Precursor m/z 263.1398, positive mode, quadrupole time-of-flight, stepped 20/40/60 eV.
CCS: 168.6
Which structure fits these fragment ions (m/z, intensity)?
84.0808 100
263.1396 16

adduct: [M+H]+
formula: C14H18N2O3
smiles: COC(=O)c1ccc(NC(=O)CN2CCCC2)cc1
